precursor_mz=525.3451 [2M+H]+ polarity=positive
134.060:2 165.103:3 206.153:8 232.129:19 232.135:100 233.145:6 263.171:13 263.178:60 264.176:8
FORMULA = C15H22N2O2
FRAGMENTS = 232.135 C14H18NO2+; 206.153 C13H20NO+; 165.103 C9H13N2O+
GROUPS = amide; benzene ring
SMILES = CNC(=O)c1cccc(NC(=O)CCC(C)C)c1C
INSTRUMENT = Bruker timsTOF Pro 2
COLLISION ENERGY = 40 eV
CCS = 232.0
